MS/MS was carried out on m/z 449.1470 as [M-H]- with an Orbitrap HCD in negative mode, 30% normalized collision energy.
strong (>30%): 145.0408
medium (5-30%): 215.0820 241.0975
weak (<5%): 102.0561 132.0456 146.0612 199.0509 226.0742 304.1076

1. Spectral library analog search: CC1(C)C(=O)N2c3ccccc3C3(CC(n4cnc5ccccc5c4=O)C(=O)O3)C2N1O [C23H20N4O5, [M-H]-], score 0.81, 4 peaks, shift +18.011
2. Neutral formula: C23H22N4O6
3. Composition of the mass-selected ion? C23H21N4O6-
4. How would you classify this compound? Organoheterocyclic compounds > Diazanaphthalenes > Benzodiazines
5. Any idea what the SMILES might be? c1ccc2c(c1)N1C(=O)C(C)(C)N(O)C1C2(O)CC(C(=O)O)n1cnc2ccccc2c1=O
